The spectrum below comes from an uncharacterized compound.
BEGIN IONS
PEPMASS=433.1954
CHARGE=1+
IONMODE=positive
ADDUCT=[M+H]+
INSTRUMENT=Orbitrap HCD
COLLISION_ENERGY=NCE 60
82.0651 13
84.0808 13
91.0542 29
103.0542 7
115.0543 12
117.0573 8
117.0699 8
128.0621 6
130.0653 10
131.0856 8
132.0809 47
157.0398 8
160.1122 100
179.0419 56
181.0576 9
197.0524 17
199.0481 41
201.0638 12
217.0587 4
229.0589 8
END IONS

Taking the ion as [M+H]+, the neutral mass is 433.1954 - 1.0073 = 432.1881 Da.
Taking C21H23F3N6O from the 78 candidates at 5 ppm (-1.0 ppm error, RDBE 12).
Reading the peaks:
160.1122 C11H14N+, loss of C10H10F3N5O
132.0809 C9H10N+, loss of C12H14F3N5O
91.0542 C7H7+, loss of C14H17F3N6O; benzyl/tropylium
84.0808 C5H10N+, loss of C16H14F3N5O; tetrahydropyridinium (piperidine type)
82.0651 C5H8N+, loss of C16H16F3N5O
Matched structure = Vofopitant, C21H23F3N6O, C1(NCc2cc(-n3nnnc3C(F)(F)F)ccc2OC)CCCNC1c1ccccc1
